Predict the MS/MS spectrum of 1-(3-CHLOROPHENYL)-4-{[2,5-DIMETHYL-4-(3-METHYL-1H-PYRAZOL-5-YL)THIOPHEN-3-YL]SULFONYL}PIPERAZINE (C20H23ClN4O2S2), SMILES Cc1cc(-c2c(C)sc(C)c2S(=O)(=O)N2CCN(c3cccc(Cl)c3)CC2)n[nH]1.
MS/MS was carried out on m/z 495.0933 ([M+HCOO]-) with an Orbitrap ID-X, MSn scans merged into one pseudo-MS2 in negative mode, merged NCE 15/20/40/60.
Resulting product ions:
191.0641 100 C10H11N2S-
449.0859 46 C20H22ClN4O2S2-
195.0686 22 C10H12ClN2-
205.0432 20
296.0520 18
126.0111 16 C6H5ClN-
190.0563 13 C10H10N2S-
189.0484 12
